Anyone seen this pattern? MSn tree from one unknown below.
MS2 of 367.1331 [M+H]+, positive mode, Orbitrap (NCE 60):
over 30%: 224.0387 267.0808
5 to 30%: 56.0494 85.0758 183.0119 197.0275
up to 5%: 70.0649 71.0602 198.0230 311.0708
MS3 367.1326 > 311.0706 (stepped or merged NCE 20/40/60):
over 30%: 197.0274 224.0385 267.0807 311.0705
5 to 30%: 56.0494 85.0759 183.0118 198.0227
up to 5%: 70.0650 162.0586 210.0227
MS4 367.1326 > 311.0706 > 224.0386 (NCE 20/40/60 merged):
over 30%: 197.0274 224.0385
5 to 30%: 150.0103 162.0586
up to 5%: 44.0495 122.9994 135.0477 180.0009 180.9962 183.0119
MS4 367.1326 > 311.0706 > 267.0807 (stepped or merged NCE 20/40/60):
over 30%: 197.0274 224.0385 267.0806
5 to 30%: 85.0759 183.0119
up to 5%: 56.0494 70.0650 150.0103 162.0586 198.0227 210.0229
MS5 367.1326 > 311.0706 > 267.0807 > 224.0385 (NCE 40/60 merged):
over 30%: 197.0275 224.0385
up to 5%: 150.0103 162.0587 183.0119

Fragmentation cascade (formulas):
C17H21ClFN4O2+ -(C4H8)-> C13H13ClFN4O2+ -(C3H5NO2)-> C10H8ClFN3+
C17H21ClFN4O2+ -(C4H8)-> C13H13ClFN4O2+ -(CO2)-> C12H13ClFN4+ -(C2H5N)-> C10H8ClFN3+
Based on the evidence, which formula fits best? C17H20ClFN4O2. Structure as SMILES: CC(C)(C)OC(=O)N1CCN(c2ncnc3c(F)cc(Cl)cc23)CC1.
